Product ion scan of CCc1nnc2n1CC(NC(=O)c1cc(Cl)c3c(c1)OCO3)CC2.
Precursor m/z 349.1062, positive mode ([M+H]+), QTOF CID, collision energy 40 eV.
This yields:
peaks = [(150.1033, 57, "C8H12N3+"), (154.9900, 10, "C7H4ClO2+"), (168.1139, 23), (182.9852, 100, "C8H4ClO3+"), (349.1056, 7, "C16H18ClN4O3+")]
